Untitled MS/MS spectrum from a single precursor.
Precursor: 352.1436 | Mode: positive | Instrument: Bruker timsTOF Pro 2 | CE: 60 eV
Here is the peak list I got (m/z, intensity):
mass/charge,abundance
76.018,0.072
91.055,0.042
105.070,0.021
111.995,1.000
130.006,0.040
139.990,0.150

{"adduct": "[M+H]+", "formula": "C17H22ClN3O3", "smiles": "n1cc(Cl)ccc1C(=O)N1CCC(CC2OCCC2C(N)=O)CC1"}
